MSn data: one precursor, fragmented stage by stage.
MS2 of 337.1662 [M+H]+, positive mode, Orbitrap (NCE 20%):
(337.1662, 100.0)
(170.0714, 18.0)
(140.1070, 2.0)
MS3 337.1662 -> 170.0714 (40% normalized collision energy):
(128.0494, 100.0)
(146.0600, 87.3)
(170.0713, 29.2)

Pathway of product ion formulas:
C19H21N4O2+ -(C9H13NO2)-> C10H8N3+
Composition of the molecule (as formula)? C19H20N4O2
What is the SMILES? CC(C)CN1CC(c2nc(-c3nccc4ccccc34)no2)CC1=O
